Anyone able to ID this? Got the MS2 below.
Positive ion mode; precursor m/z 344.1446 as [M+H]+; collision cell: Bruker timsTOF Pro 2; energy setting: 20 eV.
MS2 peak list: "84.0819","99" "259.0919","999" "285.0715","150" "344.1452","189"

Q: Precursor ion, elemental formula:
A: C15H23FN3O3S+
Q: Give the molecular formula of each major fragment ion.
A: 285.0715 C12H14FN2O3S+; 259.0919 C11H16FN2O2S+; 84.0819 C5H10N+
Q: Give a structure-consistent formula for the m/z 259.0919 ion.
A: C11H16FN2O2S+
Q: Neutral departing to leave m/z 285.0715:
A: C3H9N
Q: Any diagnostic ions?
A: 84.0819 = tetrahydropyridinium (piperidine type)
Q: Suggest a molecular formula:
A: C15H22FN3O3S
Q: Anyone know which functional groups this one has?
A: sulfonamide, urea, benzene ring, piperidine, aryl fluoride
Q: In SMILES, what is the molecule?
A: CC(C)NC(=O)N1CCCC(NS(=O)(=O)c2cccc(F)c2)C1
